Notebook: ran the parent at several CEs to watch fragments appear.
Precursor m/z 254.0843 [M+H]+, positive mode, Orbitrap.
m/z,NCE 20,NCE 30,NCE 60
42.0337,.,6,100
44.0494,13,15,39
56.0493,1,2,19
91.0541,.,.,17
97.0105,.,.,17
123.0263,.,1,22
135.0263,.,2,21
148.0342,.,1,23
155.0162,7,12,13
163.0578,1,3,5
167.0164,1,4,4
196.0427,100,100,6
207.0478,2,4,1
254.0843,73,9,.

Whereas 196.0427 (C9H10NO2S+) is the most intense fragment under gentle conditions, 42.0337 (C2H4N+) prevails under harsh ones.
fragments: 196.0427 C9H10NO2S+, 155.0162 C7H7O2S+, 148.0342 C9H8S+, 135.0263 C8H7S+, 123.0263 C7H7S+, 97.0105 C5H5S+, 91.0541 C7H7+, 56.0493 C3H6N+
formula: C12H15NO3S
smiles: O=C(O)c1cc2c(s1)C1(CCNCC1)OCC2
